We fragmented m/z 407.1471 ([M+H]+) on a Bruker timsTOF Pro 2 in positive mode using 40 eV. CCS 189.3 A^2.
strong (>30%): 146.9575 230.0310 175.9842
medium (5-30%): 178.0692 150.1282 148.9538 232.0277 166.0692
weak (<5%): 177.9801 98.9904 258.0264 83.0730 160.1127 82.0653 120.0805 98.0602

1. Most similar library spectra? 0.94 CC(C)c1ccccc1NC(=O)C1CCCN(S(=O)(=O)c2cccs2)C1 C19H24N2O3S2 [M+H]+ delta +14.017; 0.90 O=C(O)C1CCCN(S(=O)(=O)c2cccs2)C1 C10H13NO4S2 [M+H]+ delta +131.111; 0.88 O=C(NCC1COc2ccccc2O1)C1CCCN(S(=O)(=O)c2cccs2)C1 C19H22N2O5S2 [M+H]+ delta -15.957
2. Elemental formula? C20H26N2O3S2
3. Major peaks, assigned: 230.0310 C9H12NO2S2+; 175.9842 C5H6NO2S2+; 146.9575 C4H3O2S2+
4. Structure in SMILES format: CCC(C)c1ccccc1NC(=O)C1CCCN(S(=O)(=O)c2cccs2)C1
5. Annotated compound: N-[2-(butan-2-yl)phenyl]-1-(thiophene-2-sulfonyl)piperidine-3-carboxamide
